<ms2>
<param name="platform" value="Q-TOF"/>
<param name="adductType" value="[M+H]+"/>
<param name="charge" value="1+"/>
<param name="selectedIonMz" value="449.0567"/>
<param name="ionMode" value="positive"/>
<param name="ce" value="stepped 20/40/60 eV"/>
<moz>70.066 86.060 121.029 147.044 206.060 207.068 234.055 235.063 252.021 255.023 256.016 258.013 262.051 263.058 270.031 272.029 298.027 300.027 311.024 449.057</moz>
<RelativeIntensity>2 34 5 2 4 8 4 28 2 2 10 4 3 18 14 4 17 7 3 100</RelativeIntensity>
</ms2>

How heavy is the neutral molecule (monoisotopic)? 448.0496. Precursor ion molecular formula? C20H18ClN2O6S+. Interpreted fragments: 298.027 C16H9ClNO3+, 270.031 C15H9ClNO2+, 86.060 C4H8NO+. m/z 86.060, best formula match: C4H8NO+. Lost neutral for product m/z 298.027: C4H9NO3S. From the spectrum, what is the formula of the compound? C20H17ClN2O6S. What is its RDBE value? 13. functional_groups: amide, sulfonamide, benzene ring, morpholine, aryl chloride. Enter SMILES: O=C(Nc1cc(S(=O)(=O)N2CCOCC2)ccc1Cl)c1cc(=O)c2ccccc2o1. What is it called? N-[2-chloro-5-(morpholine-4-sulfonyl)phenyl]-4-oxo-4H-chromene-2-carboxamide.
